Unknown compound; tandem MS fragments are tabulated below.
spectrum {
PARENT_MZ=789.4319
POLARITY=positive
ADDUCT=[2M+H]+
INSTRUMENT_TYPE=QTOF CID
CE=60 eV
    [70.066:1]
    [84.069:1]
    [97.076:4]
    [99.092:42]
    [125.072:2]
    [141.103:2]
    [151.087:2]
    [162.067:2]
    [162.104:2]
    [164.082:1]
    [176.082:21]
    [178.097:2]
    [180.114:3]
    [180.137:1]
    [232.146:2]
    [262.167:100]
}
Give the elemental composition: C21H26N6O2. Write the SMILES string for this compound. Cc1cccc(NC(=O)N2CCN(Cc3cc(-c4cnn(C)c4C)no3)CC2)c1. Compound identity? 4-{[3-(1,5-dimethyl-1H-pyrazol-4-yl)-1,2-oxazol-5-yl]methyl}-N-(3-methylphenyl)piperazine-1-carboxamide.
